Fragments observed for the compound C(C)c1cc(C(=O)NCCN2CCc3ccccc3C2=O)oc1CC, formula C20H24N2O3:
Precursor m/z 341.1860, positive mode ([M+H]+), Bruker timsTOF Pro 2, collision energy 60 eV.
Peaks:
30-100%: 103.0548, 128.0518, 130.0655, 131.0495, 146.0603, 151.0757, 174.0919
5-30%: 77.0391, 79.0547, 80.0623, 91.0546, 95.0860, 105.0705, 115.0546, 129.0702, 133.0650, 144.0812, 145.0525, 156.0812, 173.1078
